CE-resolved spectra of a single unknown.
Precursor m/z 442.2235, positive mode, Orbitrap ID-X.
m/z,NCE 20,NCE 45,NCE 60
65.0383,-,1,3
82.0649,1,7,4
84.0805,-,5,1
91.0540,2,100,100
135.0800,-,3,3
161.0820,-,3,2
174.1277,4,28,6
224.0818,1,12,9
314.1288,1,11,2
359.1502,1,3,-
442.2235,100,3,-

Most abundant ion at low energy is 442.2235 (C26H28N5O2+); at high energy it is 91.0540 (C7H7+).
1. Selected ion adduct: [M+H]+
2. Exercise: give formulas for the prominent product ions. 224.0818 C13H10N3O+, 174.1277 C12H16N+, 91.0540 C7H7+
3. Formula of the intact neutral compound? C26H27N5O2
4. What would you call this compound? N-(1-BENZYLPIPERIDIN-4-YL)-2-{2-OXO-3-PHENYL-1H,2H,3H-IMIDAZO[4,5-B]PYRIDIN-1-YL}ACETAMIDE
5. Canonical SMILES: C1CC(NC(=O)Cn2c(=O)n(-c3ccccc3)c3ncccc32)CCN1Cc1ccccc1
